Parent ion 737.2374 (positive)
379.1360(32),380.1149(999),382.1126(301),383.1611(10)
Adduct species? [2M+Na]+. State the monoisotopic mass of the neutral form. 357.1255. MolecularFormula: C16H21ClFN3O3. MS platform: Bruker timsTOF Pro 2. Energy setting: 20 eV. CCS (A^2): 259.4.
